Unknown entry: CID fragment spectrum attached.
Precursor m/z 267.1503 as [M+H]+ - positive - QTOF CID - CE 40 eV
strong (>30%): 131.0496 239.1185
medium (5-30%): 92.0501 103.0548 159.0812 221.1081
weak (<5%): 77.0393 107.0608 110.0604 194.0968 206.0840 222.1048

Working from [M+H]+: M = 267.1503 - 1.0073 = 266.1430 Da.
Tolerance 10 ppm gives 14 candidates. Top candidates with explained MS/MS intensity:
C14H19FN2O2 -0.1 ppm, 80%
C9H20ClFN6 +3.1 ppm, 76%
C17H18N2O +4.2 ppm, 100%
C7H16F2N8O +5.7 ppm, 94%
Fragment-based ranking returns C17H18N2O; error = +4.2 ppm, RDBE = 10.
Annotated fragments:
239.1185 C15H15N2O+, loss of ethylene (C2H4)
221.1081 C15H13N2+, loss of C2H6O
159.0812 C11H11O+, loss of C6H8N2
131.0496 C9H7O+, loss of C8H12N2
103.0548 C8H7+, loss of C9H12N2O
92.0501 C6H6N+, loss of C11H13NO
Conclusion: 4-cyclobutyl-N-[(pyridin-3-yl)methyl]benzamide, C17H18N2O, O=C(NCc1cccnc1)c1ccc(C2CCC2)cc1.
